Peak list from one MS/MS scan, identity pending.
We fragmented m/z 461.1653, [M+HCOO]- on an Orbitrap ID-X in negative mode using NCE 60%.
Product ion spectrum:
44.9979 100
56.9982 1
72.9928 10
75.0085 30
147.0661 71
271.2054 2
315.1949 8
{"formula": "C19H28O10", "smiles": "CCC(C)(O)C(O)C(=O)OCc1ccc(OC2OC(CO)C(O)C(O)C2O)cc1"}
